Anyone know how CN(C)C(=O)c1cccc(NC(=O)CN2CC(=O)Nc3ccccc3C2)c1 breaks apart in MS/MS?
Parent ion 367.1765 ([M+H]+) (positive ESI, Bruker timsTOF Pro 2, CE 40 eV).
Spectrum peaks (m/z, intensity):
HIGH: [106.066]
MID: [118.066,147.092,189.066]
LOW: [91.055,146.060,161.072,322.119]
